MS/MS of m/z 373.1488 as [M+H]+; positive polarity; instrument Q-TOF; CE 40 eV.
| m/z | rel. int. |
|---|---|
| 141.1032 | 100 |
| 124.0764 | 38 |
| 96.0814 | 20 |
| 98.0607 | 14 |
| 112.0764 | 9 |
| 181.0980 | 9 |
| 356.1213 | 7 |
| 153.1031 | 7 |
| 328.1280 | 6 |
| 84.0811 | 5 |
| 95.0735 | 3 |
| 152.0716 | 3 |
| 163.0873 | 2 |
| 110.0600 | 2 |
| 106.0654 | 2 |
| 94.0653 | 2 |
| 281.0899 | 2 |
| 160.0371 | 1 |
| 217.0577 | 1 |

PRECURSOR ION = C16H20F3N4O3+
DIAGNOSTIC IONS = 84.0811 = tetrahydropyridinium (piperidine type)
FORMULA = C16H19F3N4O3
RDBE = 8
SMILES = NC(=O)C1CCN(CC(=O)NCC(=O)Nc2ccc(F)c(F)c2F)CC1
NAME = 1-[({[(2,3,4-trifluorophenyl)carbamoyl]methyl}carbamoyl)methyl]piperidine-4-carboxamide
